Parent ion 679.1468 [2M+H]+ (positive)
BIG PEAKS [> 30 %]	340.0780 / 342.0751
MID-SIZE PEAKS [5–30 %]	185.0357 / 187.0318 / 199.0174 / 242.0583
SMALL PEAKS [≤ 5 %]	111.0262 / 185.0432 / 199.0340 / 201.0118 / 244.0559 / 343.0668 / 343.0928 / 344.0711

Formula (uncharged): C16H18ClNO3S
Q: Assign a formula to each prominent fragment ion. 242.0583 C11H13ClNO3+; 111.0262 C6H7S+
Tentative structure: COc1cc(C(=O)N(C)Cc2sccc2C)cc(Cl)c1OC
Name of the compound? 3-chloro-4,5-dimethoxy-N-methyl-N-[(3-methylthiophen-2-yl)methyl]benzamide
Instrument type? Bruker timsTOF Pro 2
CE: 20 eV
CCS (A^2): 247.5
